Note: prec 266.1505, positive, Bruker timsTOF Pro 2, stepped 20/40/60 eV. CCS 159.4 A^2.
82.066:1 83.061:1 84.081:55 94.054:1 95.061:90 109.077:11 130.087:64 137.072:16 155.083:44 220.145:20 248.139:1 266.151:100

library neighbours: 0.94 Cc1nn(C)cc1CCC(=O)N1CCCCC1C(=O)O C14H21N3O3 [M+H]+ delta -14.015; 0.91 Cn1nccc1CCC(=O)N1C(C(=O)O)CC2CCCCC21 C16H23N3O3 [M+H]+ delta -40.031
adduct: [M+H]+
neutral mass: 265.1426
candidate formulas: C13H19N3O3 (+2.2 ppm), C11H21F2N3S (+3.0 ppm), C8H20ClN7O (+5.4 ppm), C7H20N7O2P (+6.1 ppm), C11H16FN7 (-7.2 ppm); 10 CHNOPSFCl formulas within 10 ppm
formula: C13H19N3O3
fragments: 220.145 C12H18N3O+; 137.072 C7H9N2O+; 130.087 C6H12NO2+; 109.077 C6H9N2+; 95.061 C5H7N2+; 84.081 C5H10N+
diagnostic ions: 84.081 = tetrahydropyridinium (piperidine type)
smiles: Cn1nccc1CCC(=O)N1CCCCC1C(=O)O
